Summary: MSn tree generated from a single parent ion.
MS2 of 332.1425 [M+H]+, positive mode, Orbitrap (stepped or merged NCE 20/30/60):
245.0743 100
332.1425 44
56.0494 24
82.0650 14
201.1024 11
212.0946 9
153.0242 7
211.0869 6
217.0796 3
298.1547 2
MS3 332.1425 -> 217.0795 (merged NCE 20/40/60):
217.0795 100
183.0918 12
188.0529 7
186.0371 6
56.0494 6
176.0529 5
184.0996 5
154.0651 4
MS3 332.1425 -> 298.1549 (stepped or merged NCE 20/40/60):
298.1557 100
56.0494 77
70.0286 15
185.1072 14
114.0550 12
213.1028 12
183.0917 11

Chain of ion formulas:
C17H22N3O2S+ -(C5H9NO2)-> C12H13N2S+
C17H22N3O2S+ -(H2S)-> C17H20N3O2+
FORMULA	C17H21N3O2S
SMILES	Cc1c(CC(=S)N2CCOCC2)c(=O)n(-c2ccccc2)n1C
